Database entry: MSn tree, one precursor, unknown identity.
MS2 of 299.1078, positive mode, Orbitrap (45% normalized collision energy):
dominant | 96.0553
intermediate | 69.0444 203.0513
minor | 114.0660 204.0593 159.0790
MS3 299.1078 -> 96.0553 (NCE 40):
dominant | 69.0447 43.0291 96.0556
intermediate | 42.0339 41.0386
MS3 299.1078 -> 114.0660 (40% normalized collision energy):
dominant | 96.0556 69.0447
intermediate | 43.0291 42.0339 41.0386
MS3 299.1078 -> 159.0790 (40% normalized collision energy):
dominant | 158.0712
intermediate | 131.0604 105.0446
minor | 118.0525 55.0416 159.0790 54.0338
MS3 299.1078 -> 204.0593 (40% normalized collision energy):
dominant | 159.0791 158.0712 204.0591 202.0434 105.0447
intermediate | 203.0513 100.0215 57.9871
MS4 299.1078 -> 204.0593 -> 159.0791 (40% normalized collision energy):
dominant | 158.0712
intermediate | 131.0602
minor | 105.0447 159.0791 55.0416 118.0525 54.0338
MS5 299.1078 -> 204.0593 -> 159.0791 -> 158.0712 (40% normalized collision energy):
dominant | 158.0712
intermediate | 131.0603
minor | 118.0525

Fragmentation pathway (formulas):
C14H15N6S+ -(C10H9N3S)-> C4H6N3+
C14H15N6S+ -(C4H5N3)-> C10H10N3S+ -(CHS)-> C9H9N3+ -(H)-> C9H8N3+
1. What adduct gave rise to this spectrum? [M+H]+
2. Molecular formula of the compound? C14H14N6S
3. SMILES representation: Cc1cc(SCc2cnn(C)n2)nc(-c2ccccn2)n1
